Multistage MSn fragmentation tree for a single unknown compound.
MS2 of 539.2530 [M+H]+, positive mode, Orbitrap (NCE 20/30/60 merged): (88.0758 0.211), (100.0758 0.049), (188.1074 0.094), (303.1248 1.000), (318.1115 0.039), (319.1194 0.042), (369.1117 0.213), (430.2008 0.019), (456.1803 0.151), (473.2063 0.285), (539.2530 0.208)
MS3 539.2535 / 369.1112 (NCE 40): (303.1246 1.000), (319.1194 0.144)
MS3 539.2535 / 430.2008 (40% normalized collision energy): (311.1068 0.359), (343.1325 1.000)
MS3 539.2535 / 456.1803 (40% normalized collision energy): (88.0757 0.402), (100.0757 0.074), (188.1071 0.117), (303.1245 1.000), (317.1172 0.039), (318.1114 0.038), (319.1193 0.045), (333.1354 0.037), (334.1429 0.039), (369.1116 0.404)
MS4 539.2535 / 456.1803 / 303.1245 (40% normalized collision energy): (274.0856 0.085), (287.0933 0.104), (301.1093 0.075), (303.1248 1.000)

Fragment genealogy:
C28H36ClN6O3+, minus C9H18N2O gives C19H18ClN4O2+
C28H36ClN6O3+, minus C6H7NO gives C22H29ClN5O2+
C28H36ClN6O3+, minus C5H9N gives C23H27ClN5O3+, minus C5H12ClNO2 gives C18H15N4O+
Formula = C28H35ClN6O3
Smiles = COc1c(Nc2ncc(Cl)c(NC3C4C=CC(C4)C3C(N)=O)n2)ccc2c1CCC(N1CCOCC1)CC2
